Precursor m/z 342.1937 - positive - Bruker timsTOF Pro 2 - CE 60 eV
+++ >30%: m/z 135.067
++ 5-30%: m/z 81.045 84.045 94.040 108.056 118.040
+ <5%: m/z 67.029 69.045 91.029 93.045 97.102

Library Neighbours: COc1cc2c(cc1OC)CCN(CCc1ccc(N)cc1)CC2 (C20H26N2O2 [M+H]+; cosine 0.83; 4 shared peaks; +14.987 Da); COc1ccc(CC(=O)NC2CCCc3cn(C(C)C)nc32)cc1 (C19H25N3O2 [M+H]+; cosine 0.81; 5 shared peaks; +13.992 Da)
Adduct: [M+H]+
Neutral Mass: 341.1852
Candidate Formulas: C15H32FNO2S2 (+1.7 ppm), C18H23N5O2 (+3.7 ppm), C16H33Cl2NO2 (-7.1 ppm), C15H29F2NO3S (+8.2 ppm), C11H28FN7S2 (+9.6 ppm); 30 CHNOPSFCl formulas within 10 ppm
Formula: C18H23N5O2
Groups: amide; lactam; pyrazole; pyrimidine
Smiles: O=C(Nc1ccnc2ccnn12)C1CC(=O)N(C2CCCCCC2)C1
